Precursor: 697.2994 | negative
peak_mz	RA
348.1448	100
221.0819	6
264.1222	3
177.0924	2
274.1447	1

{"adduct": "[2M-H]-", "formula": "C18H23NO6", "fragments": "348.1448 C18H22NO6-; 221.0819 C12H13O4-", "smiles": "CC(C)(C(=O)N1CCOC(CC(=O)O)C1)c1ccc2c(c1)OCCO2", "instrument": "Bruker timsTOF Pro 2", "collision_energy": "20/40/60 eV combined", "ccs": "252.1"}
